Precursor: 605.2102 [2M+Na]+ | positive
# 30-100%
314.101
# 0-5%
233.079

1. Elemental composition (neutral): C15H17NO5
2. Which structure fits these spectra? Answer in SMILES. O=C(NC1CCCC1C(=O)O)c1ccc2c(c1)OCCO2
3. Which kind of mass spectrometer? Bruker timsTOF Pro 2
4. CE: stepped 20/40/60 eV
5. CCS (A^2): 287.8
